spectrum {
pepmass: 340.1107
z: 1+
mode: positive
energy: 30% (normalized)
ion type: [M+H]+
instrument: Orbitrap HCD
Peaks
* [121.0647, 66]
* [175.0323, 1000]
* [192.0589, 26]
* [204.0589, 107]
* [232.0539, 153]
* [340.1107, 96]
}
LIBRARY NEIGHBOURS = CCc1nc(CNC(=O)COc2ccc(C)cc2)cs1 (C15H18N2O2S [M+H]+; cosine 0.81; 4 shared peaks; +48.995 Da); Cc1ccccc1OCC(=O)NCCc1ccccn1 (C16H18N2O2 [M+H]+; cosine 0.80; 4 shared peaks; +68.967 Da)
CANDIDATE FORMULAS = C11H20ClFN5O2P (+2.1 ppm), C18H17N3O2S (-2.1 ppm), C20H18ClNO2 (+2.4 ppm), C9H16F2N7O3P (+4.1 ppm), C14H20ClF2NO4 (-4.3 ppm); 39 CHNOPSFCl formulas within 5 ppm
FORMULA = C18H17N3O2S
SMILES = Cc1ccccc1OCC(=O)NCc1nccnc1-c1ccsc1
